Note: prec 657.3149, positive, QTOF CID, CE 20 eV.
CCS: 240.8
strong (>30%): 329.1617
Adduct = [2M+H]+
Formula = C17H20N4O3
Fragments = 329.1617 C17H21N4O3+
